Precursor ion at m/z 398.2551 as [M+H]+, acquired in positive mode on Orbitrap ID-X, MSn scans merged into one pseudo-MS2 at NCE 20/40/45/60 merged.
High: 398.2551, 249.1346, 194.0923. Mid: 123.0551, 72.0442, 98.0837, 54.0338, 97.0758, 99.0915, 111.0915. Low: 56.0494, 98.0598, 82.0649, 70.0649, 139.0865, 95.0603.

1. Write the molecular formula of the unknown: C22H31N5O2
2. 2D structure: C1CN(C)CCN1C(=O)c1cc(C)n(CC(=O)N(CCCC)c2ccccc2)n1
